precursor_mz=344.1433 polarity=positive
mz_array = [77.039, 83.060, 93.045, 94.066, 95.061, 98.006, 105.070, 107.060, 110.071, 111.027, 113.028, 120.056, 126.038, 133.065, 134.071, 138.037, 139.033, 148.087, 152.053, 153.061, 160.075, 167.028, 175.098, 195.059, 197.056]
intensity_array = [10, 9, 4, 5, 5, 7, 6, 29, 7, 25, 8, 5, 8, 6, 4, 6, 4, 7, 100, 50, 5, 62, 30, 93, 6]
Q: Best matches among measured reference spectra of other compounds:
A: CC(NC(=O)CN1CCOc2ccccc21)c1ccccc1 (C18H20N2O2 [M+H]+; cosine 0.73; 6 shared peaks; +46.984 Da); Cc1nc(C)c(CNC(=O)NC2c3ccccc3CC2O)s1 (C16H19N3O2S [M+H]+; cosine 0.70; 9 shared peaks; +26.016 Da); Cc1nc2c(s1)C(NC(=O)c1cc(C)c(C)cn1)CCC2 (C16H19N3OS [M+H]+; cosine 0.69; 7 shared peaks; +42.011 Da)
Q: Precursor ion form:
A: [M+H]+
Q: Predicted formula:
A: C18H21N3O2S
Q: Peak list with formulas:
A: 195.059 C9H11N2OS+, 167.028 C7H7N2OS+, 153.061 C8H11NS+, 152.053 C8H10NS+, 111.027 C6H7S+, 107.060 C6H7N2+, 83.060 C4H7N2+, 77.039 C6H5+
Q: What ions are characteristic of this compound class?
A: 77.039 = phenyl
Q: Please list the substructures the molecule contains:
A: alcohol, urea, benzene ring, thiazole
Q: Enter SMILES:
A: Cc1nc2c(s1)C(NC(=O)NC1c3ccccc3CC1O)CCC2
Q: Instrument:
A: Bruker timsTOF Pro 2
Q: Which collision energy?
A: 60 eV
Q: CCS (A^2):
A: 184.2
